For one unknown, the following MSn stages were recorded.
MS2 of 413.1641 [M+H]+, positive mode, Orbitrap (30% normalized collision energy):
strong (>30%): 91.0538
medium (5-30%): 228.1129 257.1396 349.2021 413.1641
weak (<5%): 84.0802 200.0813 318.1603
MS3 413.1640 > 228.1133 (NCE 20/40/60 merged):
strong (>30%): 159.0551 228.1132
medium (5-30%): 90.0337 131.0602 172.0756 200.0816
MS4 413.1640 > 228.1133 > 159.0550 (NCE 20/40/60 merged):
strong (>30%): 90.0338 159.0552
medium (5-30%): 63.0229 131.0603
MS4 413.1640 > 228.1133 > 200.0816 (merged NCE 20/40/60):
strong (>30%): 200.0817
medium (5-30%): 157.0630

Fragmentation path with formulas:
C21H25N4O3S+ -(C8H11NO2S)-> C13H14N3O+ -(C4H7N)-> C9H7N2O+
C21H25N4O3S+ -(C8H11NO2S)-> C13H14N3O+ -(C2H4)-> C11H10N3O+
FORMULA	C21H24N4O3S
SMILES	CN(C1CCN(c2nc3ccccc3c(=O)n2C)C1)S(=O)(=O)Cc1ccccc1
